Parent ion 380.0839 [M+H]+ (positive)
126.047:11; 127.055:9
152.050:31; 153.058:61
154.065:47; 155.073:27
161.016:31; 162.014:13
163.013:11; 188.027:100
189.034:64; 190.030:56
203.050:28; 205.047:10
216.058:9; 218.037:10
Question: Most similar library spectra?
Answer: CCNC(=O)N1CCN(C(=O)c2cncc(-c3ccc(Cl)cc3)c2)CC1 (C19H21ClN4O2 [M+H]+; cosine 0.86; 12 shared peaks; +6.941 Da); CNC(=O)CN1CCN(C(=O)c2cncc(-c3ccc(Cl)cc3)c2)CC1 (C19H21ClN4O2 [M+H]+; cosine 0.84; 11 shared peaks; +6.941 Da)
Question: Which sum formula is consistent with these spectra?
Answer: C17H18ClN3O3S
Question: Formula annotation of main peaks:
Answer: 218.037 C12H9ClNO+, 188.027 C11H7ClN+, 154.065 C11H8N+, 152.050 C11H6N+
Question: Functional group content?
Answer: amide, sulfonamide, benzene ring, pyridine, pyrrolidine, aryl chloride
Question: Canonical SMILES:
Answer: CS(=O)(=O)NC1CCN(C(=O)c2cncc(-c3ccc(Cl)cc3)c2)C1
Question: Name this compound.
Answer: N-{1-[5-(4-chlorophenyl)pyridine-3-carbonyl]pyrrolidin-3-yl}methanesulfonamide
Question: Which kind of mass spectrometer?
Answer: Bruker timsTOF Pro 2
Question: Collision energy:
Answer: 60 eV
Question: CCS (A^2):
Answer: 190.0
